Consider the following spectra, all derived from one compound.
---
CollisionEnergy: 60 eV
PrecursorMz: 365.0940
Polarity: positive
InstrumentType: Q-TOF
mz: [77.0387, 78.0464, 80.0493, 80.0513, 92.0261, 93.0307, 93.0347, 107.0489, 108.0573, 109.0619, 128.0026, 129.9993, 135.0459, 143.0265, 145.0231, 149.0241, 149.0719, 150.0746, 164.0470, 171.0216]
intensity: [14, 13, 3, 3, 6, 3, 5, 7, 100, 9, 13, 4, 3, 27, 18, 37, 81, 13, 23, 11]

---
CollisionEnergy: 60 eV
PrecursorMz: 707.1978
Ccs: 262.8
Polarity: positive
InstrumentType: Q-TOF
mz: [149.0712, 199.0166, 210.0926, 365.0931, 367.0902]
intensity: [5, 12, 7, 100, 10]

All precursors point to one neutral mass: 342.1048 from 365.0940 as [M+Na]+; 342.1043 from 707.1978 as [2M+Na]+.
formula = C18H18N2O3S
fragments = from the [M+Na]+ precursor, 164.0470 C10H7NNa+; 149.0719 C8H9N2O+; 143.0265 C5H7N2OS+; 108.0573 C7H8O+; 77.0387 C6H5+
smiles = COc1ccc(NC(=O)C2CSCN2C(=O)c2ccccc2)cc1
